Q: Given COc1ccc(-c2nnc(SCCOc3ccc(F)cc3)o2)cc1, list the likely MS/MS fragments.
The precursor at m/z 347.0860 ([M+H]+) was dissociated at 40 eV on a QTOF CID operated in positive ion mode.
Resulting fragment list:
+++ (30-100%): 91.0543 [C7H7+] 109.0450 [C7H6F+] 111.0608 [C7H8F+] 133.0527 135.0446 | ++ (5-30%): 95.0294 [C6H4F+] 139.0558 [C8H8FO+] 142.9965
CCS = 182.8
